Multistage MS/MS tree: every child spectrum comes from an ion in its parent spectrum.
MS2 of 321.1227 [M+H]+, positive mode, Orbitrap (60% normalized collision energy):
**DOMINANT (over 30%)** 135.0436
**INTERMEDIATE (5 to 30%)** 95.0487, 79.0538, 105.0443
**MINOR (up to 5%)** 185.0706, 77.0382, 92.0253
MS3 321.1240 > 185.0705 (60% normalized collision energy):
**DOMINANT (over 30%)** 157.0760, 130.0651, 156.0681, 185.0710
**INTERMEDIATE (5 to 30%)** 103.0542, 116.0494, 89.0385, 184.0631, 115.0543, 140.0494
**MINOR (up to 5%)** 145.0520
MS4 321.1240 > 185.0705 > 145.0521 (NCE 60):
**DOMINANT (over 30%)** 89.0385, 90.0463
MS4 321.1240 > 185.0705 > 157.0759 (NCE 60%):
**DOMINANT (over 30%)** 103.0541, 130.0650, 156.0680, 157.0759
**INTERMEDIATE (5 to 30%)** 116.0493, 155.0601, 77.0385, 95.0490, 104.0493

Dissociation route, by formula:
C19H17N2O3+ -(C8H8O2)-> C11H9N2O+ -(C2H2N)-> C9H7NO+
C19H17N2O3+ -(C8H8O2)-> C11H9N2O+ -(CO)-> C10H9N2+
Q: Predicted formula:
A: C19H16N2O3
Q: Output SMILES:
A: c1cccc(OC)c1C(=O)N1CCn2c1cc1ccccc1c2=O
